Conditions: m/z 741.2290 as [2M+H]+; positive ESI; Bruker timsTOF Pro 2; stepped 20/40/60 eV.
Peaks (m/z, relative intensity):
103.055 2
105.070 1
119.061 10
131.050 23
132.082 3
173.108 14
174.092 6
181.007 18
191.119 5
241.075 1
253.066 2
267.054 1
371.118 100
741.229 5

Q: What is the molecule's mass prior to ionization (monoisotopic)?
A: 370.1100
Q: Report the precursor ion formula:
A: C36H37N8O6S2+
Q: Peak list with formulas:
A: 173.108 C11H13N2+; 131.050 C9H7O+; 119.061 C7H7N2+
Q: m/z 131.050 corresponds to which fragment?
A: C9H7O+
Q: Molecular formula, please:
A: C18H18N4O3S
Q: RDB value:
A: 12
Q: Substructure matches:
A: lactam, sulfonamide, benzene ring, pyridine
Q: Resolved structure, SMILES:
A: O=C1CC(c2ccccc2)N(S(=O)(=O)c2c[nH]c3ncccc23)CCN1
